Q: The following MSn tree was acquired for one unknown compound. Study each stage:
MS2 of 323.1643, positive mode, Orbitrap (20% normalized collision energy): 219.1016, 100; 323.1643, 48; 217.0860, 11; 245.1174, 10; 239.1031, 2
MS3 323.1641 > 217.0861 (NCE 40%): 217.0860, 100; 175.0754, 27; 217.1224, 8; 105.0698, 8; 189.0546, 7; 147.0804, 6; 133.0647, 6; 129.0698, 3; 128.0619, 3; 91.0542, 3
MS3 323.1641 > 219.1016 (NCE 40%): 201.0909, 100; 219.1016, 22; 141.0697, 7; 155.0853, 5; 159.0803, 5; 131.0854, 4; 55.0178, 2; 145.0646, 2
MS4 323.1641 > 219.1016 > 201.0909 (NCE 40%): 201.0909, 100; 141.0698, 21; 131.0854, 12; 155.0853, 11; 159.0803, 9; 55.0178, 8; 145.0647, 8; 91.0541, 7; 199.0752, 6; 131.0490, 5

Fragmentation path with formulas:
C21H23O3+ -(C8H10)-> C13H13O3+
C21H23O3+ -(C8H8)-> C13H15O3+ -(H2O)-> C13H13O2+
1. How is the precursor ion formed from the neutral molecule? [M+H]+
2. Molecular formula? C21H22O3
3. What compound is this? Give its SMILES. O=C1CCCC2=C1C(CCc1ccccc1)C1=C(CCCC1=O)O2
